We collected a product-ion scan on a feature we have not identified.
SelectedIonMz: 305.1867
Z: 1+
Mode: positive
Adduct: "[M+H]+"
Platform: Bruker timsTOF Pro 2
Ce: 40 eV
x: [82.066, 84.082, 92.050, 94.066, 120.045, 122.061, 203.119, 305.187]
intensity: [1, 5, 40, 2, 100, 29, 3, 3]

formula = C17H24N2O3
rdbe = 7
smiles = Cc1ncccc1C(=O)N1CCC(OCC2CCOC2)CC1
